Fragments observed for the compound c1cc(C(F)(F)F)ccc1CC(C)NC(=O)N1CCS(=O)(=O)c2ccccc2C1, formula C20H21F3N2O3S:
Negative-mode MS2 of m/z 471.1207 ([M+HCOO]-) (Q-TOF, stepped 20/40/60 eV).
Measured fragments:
large, >30%: 196.044; 425.114
medium, 5-30%: 132.082; 361.152
small, <5%: 130.066; 159.043; 239.050
CCS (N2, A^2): 196.4
